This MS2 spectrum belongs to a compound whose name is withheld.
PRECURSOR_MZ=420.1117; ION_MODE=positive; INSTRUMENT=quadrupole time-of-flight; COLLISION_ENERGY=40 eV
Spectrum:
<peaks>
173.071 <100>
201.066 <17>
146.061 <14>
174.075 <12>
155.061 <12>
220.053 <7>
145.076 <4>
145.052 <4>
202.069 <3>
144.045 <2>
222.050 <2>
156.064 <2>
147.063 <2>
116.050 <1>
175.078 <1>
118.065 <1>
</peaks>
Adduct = [M+H]+
Neutral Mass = 419.1037
Precursor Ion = C23H19ClN3O3+
Fragments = 220.053 C12H11ClNO+; 201.066 C11H9N2O2+; 173.071 C10H9N2O+; 155.061 C10H7N2+; 145.076 C9H9N2+
Formula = C23H18ClN3O3
Rdbe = 16
Groups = amide; benzene ring; aryl chloride
Smiles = Cn1nc(CC(=O)Nc2ccc(Oc3ccccc3Cl)cc2)c2ccccc2c1=O
